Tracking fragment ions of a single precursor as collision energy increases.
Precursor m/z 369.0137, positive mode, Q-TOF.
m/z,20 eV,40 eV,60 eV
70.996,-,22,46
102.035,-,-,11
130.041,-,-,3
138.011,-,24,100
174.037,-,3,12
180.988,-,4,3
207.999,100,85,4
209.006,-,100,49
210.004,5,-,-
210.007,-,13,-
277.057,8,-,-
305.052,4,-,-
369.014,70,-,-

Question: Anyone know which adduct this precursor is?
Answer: [M+H]+
Question: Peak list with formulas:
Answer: 207.999 C10H7ClNS+, 174.037 C10H8NS+
Question: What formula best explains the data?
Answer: C15H13ClN2O3S2
Question: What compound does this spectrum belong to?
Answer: 5-({[2-(2-chlorophenyl)-1,3-thiazol-4-yl]methanesulfonyl}methyl)-3-methyl-1,2-oxazole
Question: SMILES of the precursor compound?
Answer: c1(CS(=O)(=O)Cc2cc(C)no2)csc(-c2ccccc2Cl)n1
